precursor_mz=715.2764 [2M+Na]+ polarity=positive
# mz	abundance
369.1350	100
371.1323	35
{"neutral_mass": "346.1448", "formula": "C19H23ClN2O2", "instrument": "Bruker timsTOF Pro 2", "collision_energy": "40 eV", "ccs": "261.5"}
